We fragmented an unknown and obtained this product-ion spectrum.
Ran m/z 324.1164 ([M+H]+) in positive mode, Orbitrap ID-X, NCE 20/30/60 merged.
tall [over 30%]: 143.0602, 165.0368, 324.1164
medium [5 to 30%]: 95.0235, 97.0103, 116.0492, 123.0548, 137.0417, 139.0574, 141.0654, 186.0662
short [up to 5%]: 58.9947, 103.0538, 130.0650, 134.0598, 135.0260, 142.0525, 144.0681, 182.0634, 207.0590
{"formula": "C18H17N3OS", "smiles": "O=C(NN=Cc1c[nH]c2ccccc12)c1csc2c1CCCC2"}
